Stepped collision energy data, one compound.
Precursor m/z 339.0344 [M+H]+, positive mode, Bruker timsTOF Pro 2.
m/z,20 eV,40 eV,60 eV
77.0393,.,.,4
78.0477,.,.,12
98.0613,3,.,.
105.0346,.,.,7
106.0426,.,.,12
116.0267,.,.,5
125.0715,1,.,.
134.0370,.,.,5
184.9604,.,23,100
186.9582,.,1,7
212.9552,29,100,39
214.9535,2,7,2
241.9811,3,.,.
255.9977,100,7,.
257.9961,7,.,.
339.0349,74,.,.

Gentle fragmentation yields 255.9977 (C10H11BrNO2+) as the main ion, while stronger fragmentation makes 184.9604 (C7H6BrO+) the main ion.
1. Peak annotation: 255.9977 C10H11BrNO2+; 212.9552 C8H6BrO2+; 184.9604 C7H6BrO+; 106.0426 C7H6O+; 78.0477 C6H6+
2. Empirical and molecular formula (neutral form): C14H15BrN2O3
3. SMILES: Cc1cc(CN(C)Cc2ccc(C(=O)O)cc2Br)no1
4. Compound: 3-bromo-4-({methyl[(5-methyl-1,2-oxazol-3-yl)methyl]amino}methyl)benzoic acid
